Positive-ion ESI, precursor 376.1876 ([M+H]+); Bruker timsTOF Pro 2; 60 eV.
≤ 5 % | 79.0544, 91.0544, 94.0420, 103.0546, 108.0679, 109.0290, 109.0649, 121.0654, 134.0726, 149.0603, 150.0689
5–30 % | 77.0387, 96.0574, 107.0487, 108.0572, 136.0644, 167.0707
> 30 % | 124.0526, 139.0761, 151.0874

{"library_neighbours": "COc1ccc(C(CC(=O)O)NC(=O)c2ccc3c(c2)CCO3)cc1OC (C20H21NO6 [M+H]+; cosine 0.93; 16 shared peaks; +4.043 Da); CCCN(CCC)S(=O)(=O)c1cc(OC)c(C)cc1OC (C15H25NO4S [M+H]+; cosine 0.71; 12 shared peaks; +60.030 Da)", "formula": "C19H25N3O5", "precursor_ion": "C19H26N3O5+", "fragments": "167.0707 C9H11O3+; 151.0874 C8H11N2O+; 139.0761 C8H11O2+; 136.0644 C7H8N2O+; 121.0654 C8H9O+; 109.0649 C7H9O+; 107.0487 C7H7O+; 77.0387 C6H5+", "diagnostic_ions": "77.0387 = phenyl", "name": "3-[(3-tert-butyl-1H-pyrazol-5-yl)formamido]-3-(3,4-dimethoxyphenyl)propanoic acid", "smiles": "COc1ccc(C(CC(=O)O)NC(=O)c2cc(C(C)(C)C)n[nH]2)cc1OC"}
